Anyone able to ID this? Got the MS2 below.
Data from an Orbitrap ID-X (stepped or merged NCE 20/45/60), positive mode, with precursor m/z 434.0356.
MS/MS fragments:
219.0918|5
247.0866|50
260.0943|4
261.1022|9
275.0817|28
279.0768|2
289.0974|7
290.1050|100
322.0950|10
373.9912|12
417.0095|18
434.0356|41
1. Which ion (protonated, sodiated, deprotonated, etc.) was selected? [M+H]+
2. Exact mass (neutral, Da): 433.0287
3. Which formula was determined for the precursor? C18H17IN3O2+
4. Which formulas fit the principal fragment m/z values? 417.0095 C18H14IN2O2+; 290.1050 C18H14N2O2+; 275.0817 C17H11N2O2+
5. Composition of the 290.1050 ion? C18H14N2O2+
6. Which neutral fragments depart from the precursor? H3N (ammonia) to 417.0095
7. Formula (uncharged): C18H16IN3O2
8. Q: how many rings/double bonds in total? 12
9. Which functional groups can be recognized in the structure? amide; methoxy; aniline nitrogen; benzene ring; pyridine
10. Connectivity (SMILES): COc1cccc(Nc2c(C(N)=O)cnc3c(C)cc(I)cc23)c1
11. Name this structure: 6-iodo-4-(3-methoxyphenylamino)-8-methylquinoline-3-carboxamide
